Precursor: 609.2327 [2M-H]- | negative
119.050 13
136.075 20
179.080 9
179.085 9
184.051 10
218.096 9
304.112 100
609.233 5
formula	C15H19N3O2S
fragments	304.112 C15H18N3O2S-, 136.075 C8H10NO-, 119.050 C8H7O-
groups	phenol, urea, benzene ring, thiazole
smiles	c1(CNC(=O)NCCc2ccc(O)cc2)ncc(CC)s1
instrument	Bruker timsTOF Pro 2
collision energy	20/40/60 eV combined
ccs	224.3
